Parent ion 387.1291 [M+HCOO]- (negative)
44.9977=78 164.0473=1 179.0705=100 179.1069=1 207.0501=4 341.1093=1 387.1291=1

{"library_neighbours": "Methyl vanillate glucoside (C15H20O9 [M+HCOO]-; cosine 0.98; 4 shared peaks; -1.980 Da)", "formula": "C16H22O8", "class": "Organooxygen compounds", "smiles": "CCC(=O)c1ccc(OC2OC(CO)C(O)C(O)C2O)c(OC)c1", "name": "Praeroside", "instrument": "Orbitrap ID-X", "collision_energy": "20% (normalized)"}
